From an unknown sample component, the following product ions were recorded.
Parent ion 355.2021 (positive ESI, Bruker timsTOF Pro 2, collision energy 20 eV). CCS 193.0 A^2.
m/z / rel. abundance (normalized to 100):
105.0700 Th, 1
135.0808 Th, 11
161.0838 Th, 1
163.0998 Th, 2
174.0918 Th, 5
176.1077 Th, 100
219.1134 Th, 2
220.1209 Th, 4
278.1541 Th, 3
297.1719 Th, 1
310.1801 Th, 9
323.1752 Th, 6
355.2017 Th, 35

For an [M+H]+ ion, the uncharged species has mass 355.2021 - 1.0073 = 354.1948 Da.
Within 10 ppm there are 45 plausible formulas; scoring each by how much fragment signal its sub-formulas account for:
C21H26N2O3 +1.4 ppm, 100%
C18H27FN2O4 -1.9 ppm, 100%
C16H27ClN6O +3.8 ppm, 100%
Candidate C21H26N2O3 preferred (+1.4 ppm, RDBE 10); candidates such as C18H27FN2O4 achieve the same coverage only with more heteroatom kinds.
Working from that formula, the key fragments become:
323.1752 C20H23N2O2+, loss of methanol (CH4O)
220.1209 C12H16N2O2+, loss of C9H11O
176.1077 C11H14NO+, loss of C10H13NO2
174.0918 C11H12NO+, loss of C10H15NO2
135.0808 C9H11O+, loss of C12H16N2O2
Structural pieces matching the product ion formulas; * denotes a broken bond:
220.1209 *NC(=O)CNc1c(OC)ccc2c1CCC2
176.1077 *CNc1c(OC)ccc2c1CCC2
174.0918 *CNc1c(OC)ccc2c1CCC2
135.0808 *Cc1ccc(COC)cc1
Structure: COCc1ccc(CNC(=O)CNc2c(OC)ccc3c2CCC3)cc1 (C21H26N2O3).
